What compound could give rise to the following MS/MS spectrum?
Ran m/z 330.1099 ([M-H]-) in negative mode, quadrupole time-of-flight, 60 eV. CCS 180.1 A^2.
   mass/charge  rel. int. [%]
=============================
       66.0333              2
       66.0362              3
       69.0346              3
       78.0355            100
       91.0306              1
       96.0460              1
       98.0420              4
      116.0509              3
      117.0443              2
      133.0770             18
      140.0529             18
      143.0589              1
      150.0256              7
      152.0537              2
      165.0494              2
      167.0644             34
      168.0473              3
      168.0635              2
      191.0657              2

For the [M-H]- case the neutral comes to 330.1099 + 1.0073 = 331.1172 Da.
formula_candidates=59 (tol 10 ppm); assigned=C14H19F2N3O2S; error=+1.7 ppm; rdbe=6
Formulas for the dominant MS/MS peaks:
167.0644 C8H11N2S-, loss of C6H7F2NO2
150.0256 C7H6N2S-, loss of C7H12F2NO2
Substructures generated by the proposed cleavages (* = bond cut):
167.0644 *Nc1nc2c(s1)CC(C)CC2
150.0256 *Nc1nc2c(s1)CC(*)CC2
The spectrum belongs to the C14H19F2N3O2S compound CC1CCc2nc(NC(=O)N3CCOCC(F)(F)C3)sc2C1.
